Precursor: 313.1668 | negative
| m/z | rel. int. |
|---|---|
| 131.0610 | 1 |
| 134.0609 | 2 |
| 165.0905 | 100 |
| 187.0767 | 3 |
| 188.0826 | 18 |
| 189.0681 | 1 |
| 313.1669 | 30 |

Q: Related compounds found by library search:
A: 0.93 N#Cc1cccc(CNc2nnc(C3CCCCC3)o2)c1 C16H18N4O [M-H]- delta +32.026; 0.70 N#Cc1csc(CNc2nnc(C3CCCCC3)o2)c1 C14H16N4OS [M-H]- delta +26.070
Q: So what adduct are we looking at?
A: [M-H]-
Q: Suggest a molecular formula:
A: C17H22N4O2
Q: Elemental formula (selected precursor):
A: C17H21N4O2-
Q: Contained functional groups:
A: amide; benzene ring
Q: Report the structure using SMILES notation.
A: CNC(=O)c1ccc(CNc2nnc(CC3CCCC3)o2)cc1
Q: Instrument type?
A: Bruker timsTOF Pro 2
Q: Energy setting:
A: stepped 20/40/60 eV
Q: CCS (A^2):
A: 191.2
